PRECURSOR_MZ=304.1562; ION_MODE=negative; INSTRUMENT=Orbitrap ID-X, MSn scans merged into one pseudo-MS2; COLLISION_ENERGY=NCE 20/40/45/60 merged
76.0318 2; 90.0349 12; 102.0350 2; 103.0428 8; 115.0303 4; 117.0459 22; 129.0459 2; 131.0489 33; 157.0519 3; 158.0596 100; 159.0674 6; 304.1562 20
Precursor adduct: [M-H]-. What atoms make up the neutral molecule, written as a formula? C18H19N5. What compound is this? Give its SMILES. c1cc(NCc2ccc(C3CCC3)nc2)cc(-c2ncn[nH]2)c1.
